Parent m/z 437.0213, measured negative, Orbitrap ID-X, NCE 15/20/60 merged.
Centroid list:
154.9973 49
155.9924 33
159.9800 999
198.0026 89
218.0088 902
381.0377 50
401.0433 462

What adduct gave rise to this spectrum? [M+Cl]-. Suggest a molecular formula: C16H16F2N2O4S2. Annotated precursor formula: C16H16ClF2N2O4S2-. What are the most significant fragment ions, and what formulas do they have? 401.0433 C16H15F2N2O4S2-, 381.0377 C16H14FN2O4S2-, 218.0088 C8H6F2NO2S-, 198.0026 C8H5FNO2S-, 154.9973 C7H4FOS-. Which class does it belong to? Benzene and substituted derivatives / Benzenesulfonamides. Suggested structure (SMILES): NC(=O)COc1c(F)cc(SCCNS(=O)(=O)c2ccccc2)cc1F. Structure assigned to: PEPA.
